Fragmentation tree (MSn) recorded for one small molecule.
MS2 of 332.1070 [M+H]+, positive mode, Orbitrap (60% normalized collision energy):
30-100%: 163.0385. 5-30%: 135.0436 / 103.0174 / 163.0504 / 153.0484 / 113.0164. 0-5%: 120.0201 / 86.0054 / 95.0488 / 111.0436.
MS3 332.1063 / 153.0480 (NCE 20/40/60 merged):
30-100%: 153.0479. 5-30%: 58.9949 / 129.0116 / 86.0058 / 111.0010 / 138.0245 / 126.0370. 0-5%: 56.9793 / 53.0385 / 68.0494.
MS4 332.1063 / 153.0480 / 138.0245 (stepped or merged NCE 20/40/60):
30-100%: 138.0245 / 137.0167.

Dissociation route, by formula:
C16H18N3O3S+, minus C9H9NO3 gives C7H9N2S+, minus CH3 gives C6H6N2S+
- Molecular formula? C16H17N3O3S
- SMILES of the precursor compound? C1C(NC(=O)c2ccc(C(=O)OC)cc2)CCN1c1nccs1
